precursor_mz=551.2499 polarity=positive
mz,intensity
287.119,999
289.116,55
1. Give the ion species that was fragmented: [2M+Na]+
2. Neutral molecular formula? C14H20N2OS
3. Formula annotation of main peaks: 287.119 C14H20N2NaOS+
4. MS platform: Bruker timsTOF Pro 2
5. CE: 60 eV
6. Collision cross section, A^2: 246.9
